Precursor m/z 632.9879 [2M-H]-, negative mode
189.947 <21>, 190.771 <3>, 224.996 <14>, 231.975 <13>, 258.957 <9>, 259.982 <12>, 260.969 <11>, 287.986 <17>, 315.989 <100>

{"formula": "C9H8ClN5O4S", "instrument": "Bruker timsTOF Pro 2", "collision_energy": "20/40/60 eV combined", "ccs": "234.5"}
